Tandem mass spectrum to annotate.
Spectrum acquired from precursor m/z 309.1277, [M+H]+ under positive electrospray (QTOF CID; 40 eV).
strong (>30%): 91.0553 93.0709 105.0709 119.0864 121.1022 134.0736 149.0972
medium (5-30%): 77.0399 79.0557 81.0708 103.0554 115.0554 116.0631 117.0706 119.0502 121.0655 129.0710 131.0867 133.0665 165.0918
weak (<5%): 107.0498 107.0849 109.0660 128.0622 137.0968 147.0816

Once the [M+H]+ adduct is accounted for, M = 309.1277 - 1.0073 = 308.1204 Da.
Formula: C15H20N2O3S, +3.1 ppm, RDBE 7 (one of 42 candidates at 10 ppm).
Assign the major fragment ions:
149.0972 C10H13O+, loss of C5H8N2O2S
134.0736 C9H10O+, loss of C6H11N2O2S
121.1022 C9H13+, loss of C6H8N2O3S
119.0864 C9H11+, loss of C6H10N2O3S
105.0709 C8H9+, loss of C7H12N2O3S
Which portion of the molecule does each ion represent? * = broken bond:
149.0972 *c1cc(C)c(OC)c(C)c1C
121.1022 *c1cc(C)c(*)c(C)c1C
119.0864 *c1cc(C)c(*)c(C)c1C
Hence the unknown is COc1c(C)cc(S(=O)(=O)n2nc(C)cc2C)c(C)c1C, corresponding to C15H20N2O3S.
